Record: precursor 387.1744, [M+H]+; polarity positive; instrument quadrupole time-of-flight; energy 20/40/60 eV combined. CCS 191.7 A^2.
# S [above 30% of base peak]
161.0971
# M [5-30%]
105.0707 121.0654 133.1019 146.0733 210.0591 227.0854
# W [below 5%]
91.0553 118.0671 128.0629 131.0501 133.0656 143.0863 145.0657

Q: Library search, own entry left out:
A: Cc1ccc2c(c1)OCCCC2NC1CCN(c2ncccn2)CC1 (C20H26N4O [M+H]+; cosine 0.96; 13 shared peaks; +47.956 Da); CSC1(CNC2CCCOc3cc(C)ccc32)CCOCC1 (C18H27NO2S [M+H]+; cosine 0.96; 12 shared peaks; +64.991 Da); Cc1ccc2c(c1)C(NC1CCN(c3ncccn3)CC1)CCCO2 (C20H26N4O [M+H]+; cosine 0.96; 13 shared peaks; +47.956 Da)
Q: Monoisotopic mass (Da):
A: 386.1664
Q: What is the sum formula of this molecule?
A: C21H26N2O3S
Q: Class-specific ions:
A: 91.0553 = benzyl/tropylium
Q: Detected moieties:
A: secondary amine, aniline nitrogen, sulfonamide, benzene ring
Q: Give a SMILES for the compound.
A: Cc1ccc2c(c1)OCCCC2NCc1cccc(N2CCCS2(=O)=O)c1
